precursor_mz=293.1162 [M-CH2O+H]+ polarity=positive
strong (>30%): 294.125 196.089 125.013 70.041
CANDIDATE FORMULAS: C15H19ClN4O2 (-0.5 ppm), C11H20FN4O4P (-3.5 ppm), C9H19F4N4O2P (+4.1 ppm), C15H24ClFO2S (+7.9 ppm); 58 CHNOPSFCl formulas within 10 ppm
FORMULA: C15H19ClN4O2
FRAGMENTS: 196.089 C11H15ClN+, 70.041 C2H4N3+
RDBE: 8
SMILES: COC(c1ccc(Cl)cc1)C(C)NC(=O)C(C)n1cncn1
INSTRUMENT: Bruker timsTOF Pro 2
COLLISION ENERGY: 20/40 eV combined
CCS: 160.1
